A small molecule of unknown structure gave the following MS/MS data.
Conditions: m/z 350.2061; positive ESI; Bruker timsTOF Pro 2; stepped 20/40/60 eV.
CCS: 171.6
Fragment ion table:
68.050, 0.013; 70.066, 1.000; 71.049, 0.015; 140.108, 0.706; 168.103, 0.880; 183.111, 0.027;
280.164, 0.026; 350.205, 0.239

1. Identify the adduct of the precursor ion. [M+H]+
2. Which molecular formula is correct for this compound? C16H26F3N3O2
3. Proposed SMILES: C(C)CC(=O)N1CCCC1C(=O)N1CCCN(CC(F)(F)F)CC1
